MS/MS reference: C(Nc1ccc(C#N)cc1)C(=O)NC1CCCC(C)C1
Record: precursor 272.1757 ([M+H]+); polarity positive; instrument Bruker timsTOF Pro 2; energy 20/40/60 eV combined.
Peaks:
77.039 48
97.101 75
102.034 89
103.042 37
104.050 105
114.128 157
131.061 999
176.082 205
272.175 74
